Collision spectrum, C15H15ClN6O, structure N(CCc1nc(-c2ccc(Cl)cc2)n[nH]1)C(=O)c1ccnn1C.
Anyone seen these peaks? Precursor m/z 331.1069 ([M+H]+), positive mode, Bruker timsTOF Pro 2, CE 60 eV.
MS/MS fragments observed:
major, >30% at m/z 109.040 / 163.074.
moderate, 5-30% at m/z 92.049 / 110.999 / 117.045 / 138.013 / 149.057 / 149.060 / 164.082.
minor, <5% at m/z 69.045 / 81.045 / 120.045 / 120.057 / 150.063 / 206.044.
CCS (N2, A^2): 179.2
